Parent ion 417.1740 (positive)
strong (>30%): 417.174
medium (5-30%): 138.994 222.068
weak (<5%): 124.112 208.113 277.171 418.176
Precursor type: [M+H]+
Which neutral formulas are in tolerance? C23H26ClFN2O2 (+0.1 ppm), C18H23F3N4O4 (-1.0 ppm), C13H21FN10O5 (-3.2 ppm), C9H22F6N10S (+3.2 ppm), C21H31ClFO3P (-3.9 ppm); 77 CHNOPSFCl formulas within 5 ppm
Determine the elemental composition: C23H26ClFN2O2
Connectivity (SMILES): O=C(c1ccc(Cl)cc1)N1CCC(N2CCC(Oc3ccccc3F)CC2)CC1
MS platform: Orbitrap ID-X
Which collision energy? NCE 20%
